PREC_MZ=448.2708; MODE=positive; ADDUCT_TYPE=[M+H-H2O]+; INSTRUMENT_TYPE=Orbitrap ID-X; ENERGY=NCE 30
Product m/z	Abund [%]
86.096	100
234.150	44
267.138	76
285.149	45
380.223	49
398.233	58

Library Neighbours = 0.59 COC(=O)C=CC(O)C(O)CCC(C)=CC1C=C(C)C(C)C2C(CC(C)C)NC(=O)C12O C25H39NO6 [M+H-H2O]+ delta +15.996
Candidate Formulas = C25H39NO7 (+3.1 ppm), C16H36ClF4N9 (+4.8 ppm), C20H40ClN5O5 (+4.9 ppm); 39 CHNOPSFCl formulas within 5 ppm
Formula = C25H39NO7
Class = Isoindolines
Smiles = CC1=C(C)C2C(CC(C)C)NC(=O)C23C(=O)CC(OC)C(O)C(O)CCC(C)=CC3C1OO
